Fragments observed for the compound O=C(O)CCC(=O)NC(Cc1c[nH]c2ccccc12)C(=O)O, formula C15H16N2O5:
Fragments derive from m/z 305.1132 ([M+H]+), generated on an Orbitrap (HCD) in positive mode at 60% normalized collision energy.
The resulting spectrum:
S (over 30%): [118.065 [C8H8N+], 130.065 [C9H8N+], 132.080 [C9H10N+], 146.060, 159.091 [C10H11N2+], 170.060 [C11H8NO+]]
M (5 to 30%): [55.018 [C3H3O+], 73.028 [C3H5O2+], 101.023 [C4H5O3+], 115.054 [C9H7+], 142.065 [C10H8N+], 144.080 [C10H10N+]]
